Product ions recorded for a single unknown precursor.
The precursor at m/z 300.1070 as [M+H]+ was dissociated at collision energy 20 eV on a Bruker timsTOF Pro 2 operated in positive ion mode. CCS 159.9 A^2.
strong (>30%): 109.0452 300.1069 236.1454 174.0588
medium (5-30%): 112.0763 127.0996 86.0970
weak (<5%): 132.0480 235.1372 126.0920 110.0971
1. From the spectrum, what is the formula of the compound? C14H18FNO3S
2. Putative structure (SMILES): O=C(CS(=O)(=O)Cc1cccc(F)c1)N1CCCCC1
